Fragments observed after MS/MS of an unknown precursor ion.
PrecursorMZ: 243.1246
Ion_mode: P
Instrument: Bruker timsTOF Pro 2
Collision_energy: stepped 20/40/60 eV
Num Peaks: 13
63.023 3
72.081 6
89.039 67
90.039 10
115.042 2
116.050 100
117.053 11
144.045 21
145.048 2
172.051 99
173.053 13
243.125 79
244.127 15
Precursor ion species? [M+H]+. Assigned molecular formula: C13H14N4O. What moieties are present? amide; pyridine; pyrrolidine; pyrazole. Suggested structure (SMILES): O=C(c1cc(-c2ccncc2)[nH]n1)N1CCCC1.
